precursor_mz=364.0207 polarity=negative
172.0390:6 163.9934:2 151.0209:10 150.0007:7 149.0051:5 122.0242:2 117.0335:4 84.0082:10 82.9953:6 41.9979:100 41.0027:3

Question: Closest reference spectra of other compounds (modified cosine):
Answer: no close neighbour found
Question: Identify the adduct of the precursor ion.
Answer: [M-H]-
Question: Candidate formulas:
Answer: C13H3F4N7O2 (-1.3 ppm), C17H13ClFNO3S (-2.4 ppm), C11H16F4NO2PS2 (-4.5 ppm); 73 CHNOPSFCl formulas within 5 ppm
Question: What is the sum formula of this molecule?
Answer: C17H13ClFNO3S
Question: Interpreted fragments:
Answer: 84.0082 C3H2NO2-, 82.9953 C4H3S-, 41.9979 CNO-
Question: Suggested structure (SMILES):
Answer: c1(-c2ccc(C(O)CNC(=O)c3c(F)cccc3Cl)o2)ccsc1
Question: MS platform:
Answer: Orbitrap ID-X
Question: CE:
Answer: 60% (normalized)
